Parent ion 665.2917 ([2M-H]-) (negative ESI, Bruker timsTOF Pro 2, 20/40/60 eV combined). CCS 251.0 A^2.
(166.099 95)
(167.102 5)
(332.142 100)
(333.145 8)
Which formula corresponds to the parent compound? C17H20FN3O3. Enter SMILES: Cc1nn(C(C)C)cc1C(=O)NCC(C(=O)O)c1ccc(F)cc1.
